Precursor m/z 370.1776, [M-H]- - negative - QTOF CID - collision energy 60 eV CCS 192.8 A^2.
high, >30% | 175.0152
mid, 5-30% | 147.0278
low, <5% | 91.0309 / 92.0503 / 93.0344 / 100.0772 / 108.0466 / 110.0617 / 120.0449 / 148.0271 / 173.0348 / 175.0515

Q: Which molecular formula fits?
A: C20H25N3O4
Q: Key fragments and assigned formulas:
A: 110.0617 C6H8NO-, 91.0309 C5H3N2-
Q: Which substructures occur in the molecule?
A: amide, benzene ring
Q: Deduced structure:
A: Cc1noc(C)c1CC(=O)Nc1ccc2c(c1)N(C(=O)C(C)(C)C)CCO2
